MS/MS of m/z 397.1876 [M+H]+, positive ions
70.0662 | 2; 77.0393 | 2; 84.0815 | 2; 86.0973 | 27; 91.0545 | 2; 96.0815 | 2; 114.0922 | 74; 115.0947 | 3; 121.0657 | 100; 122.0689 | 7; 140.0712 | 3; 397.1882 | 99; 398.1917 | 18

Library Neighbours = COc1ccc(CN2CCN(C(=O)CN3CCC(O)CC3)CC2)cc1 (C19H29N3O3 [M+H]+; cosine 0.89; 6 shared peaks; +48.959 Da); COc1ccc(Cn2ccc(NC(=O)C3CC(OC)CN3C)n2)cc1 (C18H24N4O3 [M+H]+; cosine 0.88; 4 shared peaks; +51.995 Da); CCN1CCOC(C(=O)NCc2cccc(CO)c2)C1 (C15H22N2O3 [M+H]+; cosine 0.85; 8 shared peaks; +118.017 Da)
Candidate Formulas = C13H26ClFN8O3 (+0.7 ppm), C21H24N4O4 (+1.4 ppm), C9H21F5N10O2 (+8.6 ppm); 98 CHNOPSFCl formulas within 10 ppm
Formula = C21H24N4O4
Fragments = 121.0657 C8H9O+; 114.0922 C6H12NO+; 86.0973 C5H12N+
Groups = methoxy; tertiary amine; benzene ring; pyridine; morpholine
Smiles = COc1ccc(COc2ccc(-c3noc(C4CN(C)CC(C)O4)n3)cn2)cc1
Instrument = Bruker timsTOF Pro 2
Collision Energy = stepped 20/40/60 eV
Ccs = 219.0
